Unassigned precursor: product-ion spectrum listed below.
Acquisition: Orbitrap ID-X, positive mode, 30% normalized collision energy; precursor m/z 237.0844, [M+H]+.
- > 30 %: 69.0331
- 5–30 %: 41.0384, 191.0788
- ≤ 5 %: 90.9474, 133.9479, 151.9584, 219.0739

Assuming [M+H]+, subtracting the adduct gives 237.0844 - 1.0073 = 236.0771 Da for the neutral.
formula_candidates=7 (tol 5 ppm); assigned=C9H11F3N2O2; error=-0.6 ppm; rdbe=4
What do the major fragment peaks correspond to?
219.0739 C9H10F3N2O+, loss of water (H2O)
191.0788 C8H10F3N2+, loss of formic acid (or H2O + CO) (CH2O2)
69.0331 C4H5O+, loss of C5H7F3N2O
41.0384 C3H5+, loss of C6H7F3N2O2
Confirmed: FC(F)(F)c1cc(C)n(CC(C)C(=O)O)n1 (C9H11F3N2O2).
The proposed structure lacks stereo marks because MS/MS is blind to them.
